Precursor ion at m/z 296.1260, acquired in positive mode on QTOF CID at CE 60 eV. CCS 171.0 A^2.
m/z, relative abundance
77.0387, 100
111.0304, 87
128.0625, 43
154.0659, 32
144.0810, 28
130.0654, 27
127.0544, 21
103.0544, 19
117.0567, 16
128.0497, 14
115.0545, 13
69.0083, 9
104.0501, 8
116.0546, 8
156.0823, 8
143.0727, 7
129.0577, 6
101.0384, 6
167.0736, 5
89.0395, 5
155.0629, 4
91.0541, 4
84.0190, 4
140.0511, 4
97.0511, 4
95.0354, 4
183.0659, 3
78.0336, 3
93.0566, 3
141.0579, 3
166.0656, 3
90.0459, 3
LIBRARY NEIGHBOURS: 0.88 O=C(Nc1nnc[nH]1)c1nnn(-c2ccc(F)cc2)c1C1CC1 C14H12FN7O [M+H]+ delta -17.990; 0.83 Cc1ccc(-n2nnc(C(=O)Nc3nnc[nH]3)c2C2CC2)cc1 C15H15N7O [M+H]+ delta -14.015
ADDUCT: [M+H]+
NEUTRAL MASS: 295.1182
CANDIDATE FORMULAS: C14H13N7O (+1.9 ppm), C11H14FN7O2 (-2.0 ppm), C14H21N3S2 (+3.5 ppm), C10H21N3O5S (-5.0 ppm); 31 CHNOPSFCl formulas within 10 ppm
FORMULA: C14H13N7O
PRECURSOR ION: C14H14N7O+
GROUPS: amide, benzene ring
NAME: 5-cyclopropyl-1-phenyl-N-(4H-1,2,4-triazol-3-yl)-1H-1,2,3-triazole-4-carboxamide
SMILES: O=C(Nc1nnc[nH]1)c1nnn(-c2ccccc2)c1C1CC1
